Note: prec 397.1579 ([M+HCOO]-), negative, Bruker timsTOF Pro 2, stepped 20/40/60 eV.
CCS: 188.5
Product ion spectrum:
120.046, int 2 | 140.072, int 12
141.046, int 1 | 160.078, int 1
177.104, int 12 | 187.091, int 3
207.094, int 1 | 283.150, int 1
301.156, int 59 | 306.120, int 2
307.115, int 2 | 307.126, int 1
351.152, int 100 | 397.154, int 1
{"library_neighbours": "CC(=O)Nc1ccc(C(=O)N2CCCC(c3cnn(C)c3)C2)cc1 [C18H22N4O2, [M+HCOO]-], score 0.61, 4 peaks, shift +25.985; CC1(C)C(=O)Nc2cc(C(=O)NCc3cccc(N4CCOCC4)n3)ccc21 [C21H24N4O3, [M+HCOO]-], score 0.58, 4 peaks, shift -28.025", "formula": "C18H22F2N2O3", "fragments": "351.152 C18H21F2N2O3-, 301.156 C17H21N2O3-, 140.072 C7H10NO2-", "smiles": "O=C(NC1CCN(c2ccccc2OC(F)F)C1)C1CC2CCC1O2"}
